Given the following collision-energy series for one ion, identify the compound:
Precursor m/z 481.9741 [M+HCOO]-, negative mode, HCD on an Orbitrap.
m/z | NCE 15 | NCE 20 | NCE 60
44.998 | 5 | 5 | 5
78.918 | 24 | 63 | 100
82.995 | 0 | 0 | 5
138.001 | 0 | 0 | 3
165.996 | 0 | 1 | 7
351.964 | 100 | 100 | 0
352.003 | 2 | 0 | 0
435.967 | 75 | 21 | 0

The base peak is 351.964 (C14H11BrNO3S-) when the collision energy is low and 78.918 (Br-) when it is high.
For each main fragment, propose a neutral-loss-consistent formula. 435.967 C18H15BrNO3S2-; 351.964 C14H11BrNO3S-; 78.918 Br-. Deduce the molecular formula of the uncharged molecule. C18H16BrNO3S2. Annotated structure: c1(C(O)(CNC(=O)c2cc(OC)ccc2Br)c2ccsc2)cccs1.
